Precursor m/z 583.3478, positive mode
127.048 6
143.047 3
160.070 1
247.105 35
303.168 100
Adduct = [2M+Na]+
Formula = C15H24N2O3
Precursor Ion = C30H48N4NaO6+
Fragments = 303.168 C15H24N2NaO3+; 247.105 C11H16N2NaO3+; 127.048 C3H8N2NaO2+
Rdbe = 5
Groups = alcohol; urea; benzene ring
Smiles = Cc1ccc(CNC(=O)NCCO)c(OC(C)(C)C)c1
Instrument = Bruker timsTOF Pro 2
Collision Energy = 20/40/60 eV combined
Ccs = 238.3
